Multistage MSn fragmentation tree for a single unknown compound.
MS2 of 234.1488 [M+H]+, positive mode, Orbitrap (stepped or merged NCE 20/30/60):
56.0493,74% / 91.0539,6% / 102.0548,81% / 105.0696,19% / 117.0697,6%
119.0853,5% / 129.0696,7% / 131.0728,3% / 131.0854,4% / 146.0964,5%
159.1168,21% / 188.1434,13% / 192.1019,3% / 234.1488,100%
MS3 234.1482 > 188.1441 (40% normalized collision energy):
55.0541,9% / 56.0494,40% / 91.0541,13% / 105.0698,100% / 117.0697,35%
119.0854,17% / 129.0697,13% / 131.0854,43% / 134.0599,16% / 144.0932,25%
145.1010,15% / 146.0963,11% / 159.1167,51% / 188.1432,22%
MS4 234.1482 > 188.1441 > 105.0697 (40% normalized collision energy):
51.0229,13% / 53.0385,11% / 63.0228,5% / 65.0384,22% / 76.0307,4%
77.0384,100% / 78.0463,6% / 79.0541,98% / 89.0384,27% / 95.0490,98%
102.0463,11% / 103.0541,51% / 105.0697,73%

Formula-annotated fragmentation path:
C14H20NO2+ -(CH2O2)-> C13H18N+ -(C5H9N)-> C8H9+
{"formula": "C14H19NO2", "smiles": "Cc1ccccc1C1CC(C)N(CC(=O)O)C1"}
